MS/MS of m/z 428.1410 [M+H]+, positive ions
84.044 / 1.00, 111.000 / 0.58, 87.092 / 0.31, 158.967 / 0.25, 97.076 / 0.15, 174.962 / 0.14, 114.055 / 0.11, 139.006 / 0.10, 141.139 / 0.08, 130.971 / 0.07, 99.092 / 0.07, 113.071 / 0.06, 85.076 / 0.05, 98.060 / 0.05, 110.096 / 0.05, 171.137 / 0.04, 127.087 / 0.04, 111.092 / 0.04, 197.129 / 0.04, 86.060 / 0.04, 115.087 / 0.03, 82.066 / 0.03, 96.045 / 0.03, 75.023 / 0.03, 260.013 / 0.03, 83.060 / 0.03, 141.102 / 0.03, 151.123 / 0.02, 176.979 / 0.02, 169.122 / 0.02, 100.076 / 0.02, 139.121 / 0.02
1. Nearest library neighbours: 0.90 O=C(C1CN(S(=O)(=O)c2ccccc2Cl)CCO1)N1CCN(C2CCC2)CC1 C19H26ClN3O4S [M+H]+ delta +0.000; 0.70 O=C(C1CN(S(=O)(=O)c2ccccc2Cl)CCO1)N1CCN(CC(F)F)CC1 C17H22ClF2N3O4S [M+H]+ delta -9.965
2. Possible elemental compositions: C19H26ClN3O4S (+1.1 ppm), C28H17N3O2 (+3.9 ppm), C25H21ClF3N (+5.3 ppm), C14H24Cl2FN7O3 (+8.3 ppm), C26H16F3N3 (+9.6 ppm); 201 CHNOPSFCl formulas within 10 ppm
3. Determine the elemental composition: C19H26ClN3O4S
4. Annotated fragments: 158.967 C6H4ClOS+, 111.000 C6H4Cl+, 97.076 C5H9N2+, 87.092 C4H11N2+, 84.044 C4H6NO+
5. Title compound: 4-(2-chlorobenzenesulfonyl)-2-[4-(cyclopropylmethyl)piperazine-1-carbonyl]morpholine
6. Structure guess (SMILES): O=S(=O)(c1ccccc1Cl)N1CCOC(C(=O)N2CCN(CC3CC3)CC2)C1
7. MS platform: Bruker timsTOF Pro 2
8. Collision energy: 60 eV
9. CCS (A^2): 188.6
